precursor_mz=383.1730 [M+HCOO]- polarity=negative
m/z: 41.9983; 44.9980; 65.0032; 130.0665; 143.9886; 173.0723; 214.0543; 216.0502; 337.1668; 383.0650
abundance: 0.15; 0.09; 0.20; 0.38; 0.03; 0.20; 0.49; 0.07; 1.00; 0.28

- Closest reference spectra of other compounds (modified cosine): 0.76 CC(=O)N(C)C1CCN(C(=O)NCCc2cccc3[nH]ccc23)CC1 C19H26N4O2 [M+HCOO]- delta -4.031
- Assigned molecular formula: C19H22N4O2
- Elemental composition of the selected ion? C20H23N4O4-
- Elucidated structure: Cc1ccc2[nH]c(C(=O)NC3CCCc4c3cnn4CCO)cc2c1
- Which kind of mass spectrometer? Orbitrap ID-X
- Collision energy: merged NCE 20/30/60
